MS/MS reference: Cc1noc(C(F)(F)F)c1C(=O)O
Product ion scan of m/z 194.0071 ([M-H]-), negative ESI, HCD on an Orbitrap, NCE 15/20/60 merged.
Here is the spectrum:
[pic 41.9982 / 24; pic 65.9981 / 155 <C3NO->; pic 68.9955 / 242 <CF3->; pic 92.9953 / 68; pic 100.0204 / 63; pic 150.0170 / 1000 <C5H3F3NO->; pic 194.0069 / 23 <C6H3F3NO3->]
